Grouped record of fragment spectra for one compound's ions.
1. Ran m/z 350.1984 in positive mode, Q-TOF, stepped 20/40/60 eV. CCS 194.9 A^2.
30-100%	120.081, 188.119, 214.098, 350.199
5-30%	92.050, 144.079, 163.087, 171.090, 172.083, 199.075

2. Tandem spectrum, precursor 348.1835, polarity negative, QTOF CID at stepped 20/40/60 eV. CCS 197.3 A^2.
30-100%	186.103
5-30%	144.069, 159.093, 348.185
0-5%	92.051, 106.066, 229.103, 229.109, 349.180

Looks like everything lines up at 349.1911 from 350.1984 as [M+H]+, 349.1908 from 348.1835 as [M-H]- neutral.
Question: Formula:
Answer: C20H23N5O
Question: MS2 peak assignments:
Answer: from the [M+H]+ precursor, 214.098 C12H12N3O+, 188.119 C11H14N3+, 163.087 C9H11N2O+, 120.081 C8H10N+, 92.050 C6H6N+
Question: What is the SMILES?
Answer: Cc1cccc(-n2ncc(NC(=O)NC(C)Cc3cccnc3)c2C)c1
Question: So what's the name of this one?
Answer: 3-[5-methyl-1-(3-methylphenyl)-1H-pyrazol-4-yl]-1-[1-(pyridin-3-yl)propan-2-yl]urea
